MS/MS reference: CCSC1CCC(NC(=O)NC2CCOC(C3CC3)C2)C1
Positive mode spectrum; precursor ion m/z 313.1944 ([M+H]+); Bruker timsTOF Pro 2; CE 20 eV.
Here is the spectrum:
big peaks: [74.060 79.054 107.086 125.096 146.100 172.079 189.106 313.195]
mid-size peaks: [81.070 127.087 142.123 245.132]
Ion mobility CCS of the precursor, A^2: 177.4
